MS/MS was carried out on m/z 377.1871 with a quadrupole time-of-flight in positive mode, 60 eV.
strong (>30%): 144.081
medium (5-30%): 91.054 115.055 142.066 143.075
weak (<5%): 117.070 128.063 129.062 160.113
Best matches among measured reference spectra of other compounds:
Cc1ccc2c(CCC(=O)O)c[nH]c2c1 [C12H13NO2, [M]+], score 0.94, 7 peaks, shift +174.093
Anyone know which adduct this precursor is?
[M+H]+
Neutral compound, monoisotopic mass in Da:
376.1787
Empirical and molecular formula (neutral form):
C23H24N2O3
Annotated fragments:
144.081 C10H10N+; 143.075 C10H9N+; 115.055 C9H7+
For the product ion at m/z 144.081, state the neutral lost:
C13H15NO3
Compound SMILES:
Cc1cccc2c(CC(=O)N3CCC(C(=O)O)(c4ccccc4)CC3)c[nH]c12
